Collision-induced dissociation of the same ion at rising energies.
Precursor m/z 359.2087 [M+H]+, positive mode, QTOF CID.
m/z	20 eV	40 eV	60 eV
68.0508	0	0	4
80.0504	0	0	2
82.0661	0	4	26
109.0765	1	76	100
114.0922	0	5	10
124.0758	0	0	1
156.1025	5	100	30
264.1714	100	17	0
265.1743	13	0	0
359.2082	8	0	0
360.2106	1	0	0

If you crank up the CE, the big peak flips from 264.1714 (C14H22N3O2+) to 109.0765 (C6H9N2+).
{"formula": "C19H26N4O3", "smiles": "COC1CC(COc2cccnc2)N(C(=O)CCc2c(C)n[nH]c2C)C1", "name": "3-(3,5-dimethyl-1H-pyrazol-4-yl)-1-[(2S,4R)-4-methoxy-2-[(pyridin-3-yloxy)methyl]pyrrolidin-1-yl]propan-1-one"}
